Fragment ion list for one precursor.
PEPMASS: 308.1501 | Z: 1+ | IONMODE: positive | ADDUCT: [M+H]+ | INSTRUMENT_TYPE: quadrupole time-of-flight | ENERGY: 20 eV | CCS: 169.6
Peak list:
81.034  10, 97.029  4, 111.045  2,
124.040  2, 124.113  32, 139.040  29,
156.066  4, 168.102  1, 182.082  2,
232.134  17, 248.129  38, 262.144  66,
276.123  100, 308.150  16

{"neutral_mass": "307.1420", "precursor_ion": "C16H22NO5+", "neutral_losses": "CH4O (methanol) to 276.123, CH2O2 (formic acid (or H2O + CO)) to 262.144", "formula": "C16H21NO5", "rdbe": "7", "groups": "carboxylic acid, amide, methoxy, pyrrolidine, furan", "smiles": "COCc1ccc(C(=O)N2C(C(=O)O)CC3CCCCC32)o1"}
